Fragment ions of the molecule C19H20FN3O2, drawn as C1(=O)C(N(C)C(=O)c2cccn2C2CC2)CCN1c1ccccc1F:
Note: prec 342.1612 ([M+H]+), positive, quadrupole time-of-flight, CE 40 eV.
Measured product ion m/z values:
[77.039, 0.04]|[79.055, 0.12]|[92.050, 0.03]|
[106.066, 1.00]|[134.060, 0.51]|[207.094, 0.03]
CCS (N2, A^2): 178.8
